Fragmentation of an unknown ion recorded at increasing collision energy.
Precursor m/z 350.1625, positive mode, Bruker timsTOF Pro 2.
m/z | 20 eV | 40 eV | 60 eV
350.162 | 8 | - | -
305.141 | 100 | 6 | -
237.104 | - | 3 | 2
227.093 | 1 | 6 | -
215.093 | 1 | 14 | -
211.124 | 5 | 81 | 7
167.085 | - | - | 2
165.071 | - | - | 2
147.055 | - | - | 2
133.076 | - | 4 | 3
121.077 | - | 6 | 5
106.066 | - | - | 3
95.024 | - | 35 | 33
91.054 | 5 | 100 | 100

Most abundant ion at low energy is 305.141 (C18H17N4O+); at high energy it is 91.054 (C7H7+).
Precursor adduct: [M+H]+
Fragment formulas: 305.141 C18H17N4O+; 215.093 C11H11N4O+; 211.124 C14H15N2+; 95.024 C4H3N2O+; 91.054 C7H7+
What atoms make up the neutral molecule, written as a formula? C19H19N5O2
SMILES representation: NC(=O)CN(Cc1ccccc1)c1cccc(NC(=O)c2cc[nH]n2)c1
